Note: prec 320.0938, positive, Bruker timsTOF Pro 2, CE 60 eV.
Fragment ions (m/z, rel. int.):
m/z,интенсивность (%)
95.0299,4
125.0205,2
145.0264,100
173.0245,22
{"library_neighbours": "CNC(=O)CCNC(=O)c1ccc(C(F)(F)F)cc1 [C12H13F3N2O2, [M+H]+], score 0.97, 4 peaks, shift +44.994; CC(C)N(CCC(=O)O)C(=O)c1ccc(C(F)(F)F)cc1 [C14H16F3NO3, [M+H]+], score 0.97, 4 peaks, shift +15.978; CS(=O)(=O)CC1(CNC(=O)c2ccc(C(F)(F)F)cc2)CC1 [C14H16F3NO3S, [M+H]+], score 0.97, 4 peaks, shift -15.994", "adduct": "[M+H]+", "candidate_formulas": "C14H16F3NO2S (+3.6 ppm), C9H17N7O2S2 (-6.2 ppm), C15H15FN3O2P (-6.5 ppm); 59 CHNOPSFCl formulas within 10 ppm", "formula": "C14H16F3NO2S", "fragments": "145.0264 C7H4F3+", "groups": "amide; benzene ring; trifluoromethyl", "smiles": "O=C(NCC1(S(C)=O)CCC1)c1cccc(C(F)(F)F)c1"}
